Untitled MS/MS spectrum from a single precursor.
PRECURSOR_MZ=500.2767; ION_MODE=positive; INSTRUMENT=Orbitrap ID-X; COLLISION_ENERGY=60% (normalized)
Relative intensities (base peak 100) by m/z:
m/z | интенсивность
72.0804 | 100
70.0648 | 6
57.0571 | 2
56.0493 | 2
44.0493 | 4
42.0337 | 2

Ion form [M+H]+; neutral M computed as 500.2767 - 1.0073 = 499.2694.
Q: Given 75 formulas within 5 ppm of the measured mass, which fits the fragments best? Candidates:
C20H34F5N7O2 0.0 ppm, 100%
C24H38FN3O7 +0.1 ppm, 100%
C28H33N7O2 -0.3 ppm, 100%
C22H39Cl2N9 -2.3 ppm, 100%
C27H37N3O6 +2.4 ppm, 100%
The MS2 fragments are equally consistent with C28H33N7O2 and with C22H39Cl2N9; C28H33N7O2 is the formula (-0.3 ppm, RDBE 16).
Peak-by-peak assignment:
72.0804 C4H10N+, loss of C24H24N6O2
70.0648 C4H8N+, loss of C24H26N6O2
44.0493 C2H6N+, loss of C26H28N6O2
Name: osimertinib; Formula: C28H33N7O2; SMILES: C=CC(=O)Nc1cc(Nc2nccc(-c3cn(C)c4ccccc34)n2)c(OC)cc1N(C)CCN(C)C
Class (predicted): Indoles and derivatives / N-alkylindoles
